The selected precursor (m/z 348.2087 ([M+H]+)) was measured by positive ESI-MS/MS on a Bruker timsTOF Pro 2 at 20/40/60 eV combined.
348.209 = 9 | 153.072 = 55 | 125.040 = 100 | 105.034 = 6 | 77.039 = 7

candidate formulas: C12H26FN9S (-0.5 ppm), C19H26FN3O2 (+1.5 ppm), C11H25N9O4 (-4.4 ppm), C13H28F3N3O4 (-5.1 ppm); 28 CHNOPSFCl formulas within 10 ppm
formula: C19H26FN3O2
diagnostic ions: 77.039 = phenyl
groups: tertiary amine; benzene ring; piperidine; aryl fluoride
smiles: c1(CC)nnc(C2CCCN(Cc3ccc(OCC)c(F)c3)C2C)o1
